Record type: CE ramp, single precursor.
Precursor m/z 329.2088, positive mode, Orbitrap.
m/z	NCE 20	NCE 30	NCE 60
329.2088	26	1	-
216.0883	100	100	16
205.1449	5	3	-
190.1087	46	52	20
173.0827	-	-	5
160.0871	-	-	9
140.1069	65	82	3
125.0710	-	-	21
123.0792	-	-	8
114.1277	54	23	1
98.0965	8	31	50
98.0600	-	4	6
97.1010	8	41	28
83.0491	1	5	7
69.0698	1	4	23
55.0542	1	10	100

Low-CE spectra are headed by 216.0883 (C10H10N5O+); high-CE spectra are headed by 55.0542 (C4H7+).
adduct: [M+H]+
formula: C17H24N6O
name: N-[1-(4,6-dimethylpyrimidin-2-yl)-1H-pyrazol-5-yl]-2,2,4-trimethylpyrrolidine-1-carboxamide
smiles: n1ccc(NC(=O)N2CC(C)CC2(C)C)n1-c1nc(C)cc(C)n1
